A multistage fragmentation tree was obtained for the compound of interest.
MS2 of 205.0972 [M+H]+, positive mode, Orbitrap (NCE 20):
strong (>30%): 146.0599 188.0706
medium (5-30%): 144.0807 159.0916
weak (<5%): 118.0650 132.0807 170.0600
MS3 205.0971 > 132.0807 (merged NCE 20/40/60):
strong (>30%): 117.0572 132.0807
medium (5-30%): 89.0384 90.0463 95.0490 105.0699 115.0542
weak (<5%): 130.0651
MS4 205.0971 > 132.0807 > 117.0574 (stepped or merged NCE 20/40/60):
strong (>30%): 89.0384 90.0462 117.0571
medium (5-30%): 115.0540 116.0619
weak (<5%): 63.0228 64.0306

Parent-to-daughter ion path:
C11H13N2O2+ -(C2H3NO2)-> C9H10N+ -(CH3)-> C8H7N+
Question: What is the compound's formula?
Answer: C11H12N2O2
Question: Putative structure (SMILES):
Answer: NC(Cc1c[nH]c2ccccc12)C(=O)O
Question: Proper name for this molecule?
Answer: tryptophan
